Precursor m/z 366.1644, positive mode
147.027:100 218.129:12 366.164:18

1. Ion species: [M+H]+
2. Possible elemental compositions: C21H23N3OS (+2.6 ppm), C15H25ClF5NO (+7.2 ppm), C18H19N7O2 (-7.9 ppm), C11H24F4N5O2P (-8.9 ppm), C11H18F3N9O2 (+9.8 ppm); 69 CHNOPSFCl formulas within 10 ppm
3. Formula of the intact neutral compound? C21H23N3OS
4. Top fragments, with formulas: 218.129 C12H16N3O+; 147.027 C9H7S+
5. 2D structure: NC(=O)c1ccc(CN2CCN(Cc3csc4ccccc34)CC2)cc1
6. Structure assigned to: 4-({4-[(1-benzothiophen-3-yl)methyl]piperazin-1-yl}methyl)benzamide
7. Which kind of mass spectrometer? Bruker timsTOF Pro 2
8. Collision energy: 20 eV
9. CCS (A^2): 198.8
